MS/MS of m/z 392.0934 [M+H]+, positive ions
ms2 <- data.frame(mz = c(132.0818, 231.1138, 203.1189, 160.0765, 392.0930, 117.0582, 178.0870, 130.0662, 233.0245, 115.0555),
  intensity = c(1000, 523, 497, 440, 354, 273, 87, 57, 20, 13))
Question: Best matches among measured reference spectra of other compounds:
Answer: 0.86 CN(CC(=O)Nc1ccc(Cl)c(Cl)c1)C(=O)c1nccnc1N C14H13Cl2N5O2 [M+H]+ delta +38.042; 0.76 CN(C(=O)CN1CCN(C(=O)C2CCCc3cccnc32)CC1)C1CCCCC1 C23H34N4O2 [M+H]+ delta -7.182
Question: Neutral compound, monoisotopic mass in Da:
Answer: 391.0854
Question: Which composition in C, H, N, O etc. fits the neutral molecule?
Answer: C19H19Cl2N3O2
Question: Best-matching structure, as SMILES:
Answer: CN(CC(=O)Nc1c(Cl)cccc1Cl)C(=O)C1CCCc2cccnc21
Question: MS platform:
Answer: Bruker timsTOF Pro 2
Question: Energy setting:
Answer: 20/40/60 eV combined
Question: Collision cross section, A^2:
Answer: 186.1
